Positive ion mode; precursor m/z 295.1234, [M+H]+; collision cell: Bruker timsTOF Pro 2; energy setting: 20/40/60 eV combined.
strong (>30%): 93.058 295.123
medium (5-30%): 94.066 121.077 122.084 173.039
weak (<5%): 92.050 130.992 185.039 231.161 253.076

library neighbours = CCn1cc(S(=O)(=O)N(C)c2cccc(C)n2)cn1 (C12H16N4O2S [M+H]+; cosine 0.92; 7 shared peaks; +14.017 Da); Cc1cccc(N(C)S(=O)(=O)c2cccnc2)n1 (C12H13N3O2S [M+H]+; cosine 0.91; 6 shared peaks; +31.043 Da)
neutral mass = 294.1150
formula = C13H18N4O2S
fragments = 173.039 C6H9N2O2S+, 122.084 C7H10N2+, 121.077 C7H9N2+, 94.066 C6H8N+, 93.058 C6H7N+, 92.050 C6H6N+
smiles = Cc1cccc(N(C)S(=O)(=O)c2cn(C(C)C)cn2)n1
